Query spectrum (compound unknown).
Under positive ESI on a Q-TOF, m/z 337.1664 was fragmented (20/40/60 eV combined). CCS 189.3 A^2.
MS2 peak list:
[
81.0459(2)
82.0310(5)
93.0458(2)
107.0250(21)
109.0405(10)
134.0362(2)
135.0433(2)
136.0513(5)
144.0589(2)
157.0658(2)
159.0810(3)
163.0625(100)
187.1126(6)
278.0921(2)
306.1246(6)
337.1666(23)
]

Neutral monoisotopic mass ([M+H]+): 337.1664 - 1.0073 = 336.1591 Da
formula_candidates=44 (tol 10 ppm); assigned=C19H20N4O2; error=+1.5 ppm; rdbe=12
Identify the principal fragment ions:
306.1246 C18H16N3O2+, loss of CH5N
187.1126 C13H15O+, loss of C6H6N4O
163.0625 C7H7N4O+, loss of C12H14O
159.0810 C11H11O+, loss of C8H10N4O
136.0513 C6H6N3O+, loss of C13H15NO
Fragmentation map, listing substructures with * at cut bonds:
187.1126 *CC=C(CC*)c1ccc(OCC)cc1
136.0513 *c1ncnc2onc(C)c12
The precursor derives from 4-(4-ethoxyphenyl)-1-{3-methyl-[1,2]oxazolo[5,4-d]pyrimidin-4-yl}-1,2,3,6-tetrahydropyridine (C19H20N4O2), SMILES Cc1noc2ncnc(N3CC=C(c4ccc(OCC)cc4)CC3)c12.
